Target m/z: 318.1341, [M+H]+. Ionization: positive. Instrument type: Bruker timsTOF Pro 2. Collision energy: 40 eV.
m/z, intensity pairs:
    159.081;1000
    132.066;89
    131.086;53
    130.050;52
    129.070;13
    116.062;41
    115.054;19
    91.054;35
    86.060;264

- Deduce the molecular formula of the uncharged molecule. C17H19NO5
- Which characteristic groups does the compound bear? carboxylic acid, amide, benzene ring, morpholine, furan
- Write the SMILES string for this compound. Cc1ccc2c(CC(=O)N3CCOC(C(=O)O)C3)coc2c1C
